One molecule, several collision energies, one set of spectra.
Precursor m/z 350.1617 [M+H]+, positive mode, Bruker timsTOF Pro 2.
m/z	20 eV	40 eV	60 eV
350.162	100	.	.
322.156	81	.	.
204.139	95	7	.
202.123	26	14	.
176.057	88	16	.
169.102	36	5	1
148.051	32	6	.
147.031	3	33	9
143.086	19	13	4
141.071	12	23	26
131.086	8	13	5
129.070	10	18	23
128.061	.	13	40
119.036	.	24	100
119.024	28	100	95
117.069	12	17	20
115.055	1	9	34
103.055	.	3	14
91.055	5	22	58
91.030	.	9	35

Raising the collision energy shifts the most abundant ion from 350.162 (C19H20N5O2+) to 119.036 (C5H3N4+).
Can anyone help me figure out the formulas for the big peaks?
204.139 C13H18NO+, 202.123 C13H16NO+, 176.057 C7H6N5O+, 169.102 C13H13+, 147.031 C6H3N4O+, 143.086 C11H11+, 141.071 C11H9+, 131.086 C10H11+
Which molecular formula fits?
C19H19N5O2
2D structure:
C1OCCC2C1C(c1ccccc1)CN2C(=O)c1ccc2[nH]nnc2n1
